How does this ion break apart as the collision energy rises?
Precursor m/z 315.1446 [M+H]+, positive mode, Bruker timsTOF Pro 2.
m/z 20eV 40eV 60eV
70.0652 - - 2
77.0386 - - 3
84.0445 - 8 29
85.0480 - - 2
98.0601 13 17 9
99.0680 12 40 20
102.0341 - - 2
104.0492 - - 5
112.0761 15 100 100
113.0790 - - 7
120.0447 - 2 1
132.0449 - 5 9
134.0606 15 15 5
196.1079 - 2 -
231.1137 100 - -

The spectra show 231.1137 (C13H15N2O2+) as the strongest signal at low energy, with 112.0761 (C6H10NO+) taking its place at high energy.
Fragments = 231.1137 C13H15N2O2+; 134.0606 C8H8NO+; 112.0761 C6H10NO+; 98.0601 C5H8NO+; 84.0445 C4H6NO+
Formula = C16H18N4O3
Smiles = c1ccc2nc(CN3CCOC(C)C3c3nc(C)no3)oc2c1
